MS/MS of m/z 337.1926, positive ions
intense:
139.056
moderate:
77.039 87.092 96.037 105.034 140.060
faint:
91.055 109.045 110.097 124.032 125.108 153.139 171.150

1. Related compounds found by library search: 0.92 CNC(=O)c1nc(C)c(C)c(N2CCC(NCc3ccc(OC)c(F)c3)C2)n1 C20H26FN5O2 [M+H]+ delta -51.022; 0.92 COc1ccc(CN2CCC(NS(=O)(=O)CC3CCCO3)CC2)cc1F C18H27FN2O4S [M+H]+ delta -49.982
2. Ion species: [M+H]+
3. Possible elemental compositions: C18H25FN2O3 (+1.2 ppm), C11H22F2N8O2 (+5.8 ppm), C15H29FN2O3S (-8.8 ppm); 30 CHNOPSFCl formulas within 10 ppm
4. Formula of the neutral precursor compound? C18H25FN2O3
5. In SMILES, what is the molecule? COc1ccc(CC(=O)N2CCN(C3CCCC3O)CC2)cc1F
6. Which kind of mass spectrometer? Bruker timsTOF Pro 2
7. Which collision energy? 60 eV
8. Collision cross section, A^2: 174.6
